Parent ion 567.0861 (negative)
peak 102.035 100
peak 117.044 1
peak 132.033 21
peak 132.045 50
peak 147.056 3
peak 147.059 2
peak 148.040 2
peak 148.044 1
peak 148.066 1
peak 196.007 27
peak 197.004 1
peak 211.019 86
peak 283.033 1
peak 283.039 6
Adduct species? [2M-H]-. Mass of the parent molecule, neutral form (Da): 284.0467. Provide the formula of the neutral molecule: C11H12N2O5S. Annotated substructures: carboxylic acid; methoxy; nitrile; sulfonamide; benzene ring. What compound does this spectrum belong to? (2S)-2-(4-cyano-2-methoxybenzenesulfonamido)propanoic acid. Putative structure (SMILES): COc1cc(C#N)ccc1S(=O)(=O)NC(C)C(=O)O. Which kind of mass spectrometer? Bruker timsTOF Pro 2. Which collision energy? 60 eV. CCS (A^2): 215.8.
